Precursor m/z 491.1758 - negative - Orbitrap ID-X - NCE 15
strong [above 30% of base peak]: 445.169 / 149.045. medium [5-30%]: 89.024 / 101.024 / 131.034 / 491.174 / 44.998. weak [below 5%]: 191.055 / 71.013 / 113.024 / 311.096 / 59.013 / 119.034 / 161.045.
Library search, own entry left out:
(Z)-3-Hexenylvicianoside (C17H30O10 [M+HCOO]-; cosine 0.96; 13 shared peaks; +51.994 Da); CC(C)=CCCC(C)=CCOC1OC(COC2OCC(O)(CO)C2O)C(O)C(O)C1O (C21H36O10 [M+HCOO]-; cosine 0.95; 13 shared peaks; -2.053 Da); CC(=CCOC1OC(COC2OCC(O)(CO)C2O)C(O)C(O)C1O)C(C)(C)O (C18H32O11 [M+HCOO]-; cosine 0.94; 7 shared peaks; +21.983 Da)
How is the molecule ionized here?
[M+HCOO]-
Formula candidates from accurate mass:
C17H34Cl2FN4O2P (-1.0 ppm), C20H30O11 (-2.7 ppm), C14H29ClF2N8O2S (-3.3 ppm); 102 CHNOPSFCl formulas within 5 ppm
Determine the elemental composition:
C20H30O11
The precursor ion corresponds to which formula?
C21H31O13-
Assign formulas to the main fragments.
445.169 C20H29O11-; 191.055 C7H11O6-; 149.045 C5H9O5-; 131.034 C5H7O4-; 101.024 C4H5O3-; 89.024 C3H5O3-; 44.998 CHO2-
What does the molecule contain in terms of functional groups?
alcohol, methoxy, glycoside, benzene ring
Structure, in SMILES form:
COc1ccc(CCOC2OC(COC3OCC(O)C(O)C3O)C(O)C(O)C2O)cc1
Putative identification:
2-(4-methoxyphenyl)ethyl 6-O-a-L-arabinopyranosyl-b-D-glucopyranoside
